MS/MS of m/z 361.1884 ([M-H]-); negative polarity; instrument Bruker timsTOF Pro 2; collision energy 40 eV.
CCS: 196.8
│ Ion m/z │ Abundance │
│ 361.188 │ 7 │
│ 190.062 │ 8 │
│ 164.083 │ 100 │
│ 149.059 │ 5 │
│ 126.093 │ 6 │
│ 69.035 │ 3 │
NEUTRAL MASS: 362.1954
PRECURSOR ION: C18H25N4O4-
FRAGMENTS: 190.062 C9H8N3O2-; 164.083 C8H10N3O-; 126.093 C7H12NO-
FORMULA: C18H26N4O4
RDBE: 8
GROUPS: amide; urea; pyridine; morpholine
SMILES: CC1CN(C(=O)Nc2ccnc(C(=O)N(C)C)c2)CC2(CCOCC2)O1
